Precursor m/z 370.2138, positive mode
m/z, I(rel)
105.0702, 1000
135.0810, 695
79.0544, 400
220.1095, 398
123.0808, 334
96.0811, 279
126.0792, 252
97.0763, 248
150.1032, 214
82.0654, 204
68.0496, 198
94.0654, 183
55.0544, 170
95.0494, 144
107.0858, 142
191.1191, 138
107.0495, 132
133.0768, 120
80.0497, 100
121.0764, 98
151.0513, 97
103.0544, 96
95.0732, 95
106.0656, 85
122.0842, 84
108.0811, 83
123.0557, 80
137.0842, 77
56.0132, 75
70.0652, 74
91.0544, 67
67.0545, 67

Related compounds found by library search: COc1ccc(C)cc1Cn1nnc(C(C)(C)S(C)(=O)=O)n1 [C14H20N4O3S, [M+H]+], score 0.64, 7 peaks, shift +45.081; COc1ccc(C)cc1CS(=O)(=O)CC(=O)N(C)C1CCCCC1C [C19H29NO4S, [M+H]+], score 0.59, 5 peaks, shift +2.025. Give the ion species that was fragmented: [M+H]+. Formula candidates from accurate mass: C18H28FN3O4 (+0.4 ppm), C21H27N3O3 (+3.5 ppm), C16H33FNO5P (-4.1 ppm); 22 CHNOPSFCl formulas within 5 ppm. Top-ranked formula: C21H27N3O3. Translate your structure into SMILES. Cc1ccc(C)c(OCC(=O)N2CCC3CCC32c2nnc(C(C)C)o2)c1. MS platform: Orbitrap ID-X. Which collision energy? NCE 60.
